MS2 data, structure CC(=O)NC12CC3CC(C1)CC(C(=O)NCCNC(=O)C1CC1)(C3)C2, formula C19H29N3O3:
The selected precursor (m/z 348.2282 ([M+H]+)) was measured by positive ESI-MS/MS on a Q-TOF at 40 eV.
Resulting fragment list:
low (<5%): 105.071; 129.103; 161.097; 203.155; 204.139
mid (5-30%): 93.070; 94.066; 111.093; 112.077; 133.102; 136.077; 178.124; 262.192; 263.177; 289.192
high (>30%): 150.129; 192.139
